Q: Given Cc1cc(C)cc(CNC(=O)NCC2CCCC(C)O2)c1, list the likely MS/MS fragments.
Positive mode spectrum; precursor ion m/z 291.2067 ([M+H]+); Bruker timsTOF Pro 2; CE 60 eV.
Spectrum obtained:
* Masse 65.039, Int. 0.04
* Masse 67.054, Int. 0.17
* Masse 69.071, Int. 0.04
* Masse 70.065, Int. 0.04
* Masse 77.039, Int. 0.21
* Masse 79.054, Int. 0.10
* Masse 80.063, Int. 0.02
* Masse 91.055, Int. 0.70
* Masse 93.070, Int. 0.12
* Masse 95.086, Int. 0.25
* Masse 103.054, Int. 0.18
* Masse 104.062, Int. 0.19
* Masse 115.055, Int. 0.08
* Masse 117.070, Int. 0.16
* Masse 119.086, Int. 1.00
